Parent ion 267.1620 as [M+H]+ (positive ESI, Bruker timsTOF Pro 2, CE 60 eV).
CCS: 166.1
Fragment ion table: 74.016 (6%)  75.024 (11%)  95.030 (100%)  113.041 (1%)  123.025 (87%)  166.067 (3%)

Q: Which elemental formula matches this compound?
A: C13H19FN4O
Q: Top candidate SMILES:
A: N(CCNC(=O)c1ccc(F)cc1)=C(N)NC(C)C
